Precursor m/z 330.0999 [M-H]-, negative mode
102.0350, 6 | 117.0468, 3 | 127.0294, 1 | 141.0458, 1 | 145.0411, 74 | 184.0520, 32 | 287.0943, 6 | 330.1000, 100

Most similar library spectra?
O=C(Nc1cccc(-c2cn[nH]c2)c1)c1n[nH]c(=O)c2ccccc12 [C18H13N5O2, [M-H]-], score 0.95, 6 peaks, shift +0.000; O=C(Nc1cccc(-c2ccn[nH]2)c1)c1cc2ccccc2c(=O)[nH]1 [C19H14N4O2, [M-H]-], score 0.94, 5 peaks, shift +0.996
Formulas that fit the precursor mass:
C18H13N5O2 (+0.8 ppm), C10H23ClFN5S2 (+1.3 ppm), C14H22Cl2F3N (-2.9 ppm); 57 CHNOPSFCl formulas within 10 ppm
Which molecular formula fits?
C18H13N5O2
Which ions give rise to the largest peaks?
184.0520 C10H6N3O-, 145.0411 C8H5N2O-, 102.0350 C7H4N-
What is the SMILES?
O=C(Nc1cccc(-c2ccn[nH]2)c1)c1n[nH]c(=O)c2ccccc12
Which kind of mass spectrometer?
Bruker timsTOF Pro 2
Which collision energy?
20/40/60 eV combined
CCS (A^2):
183.4
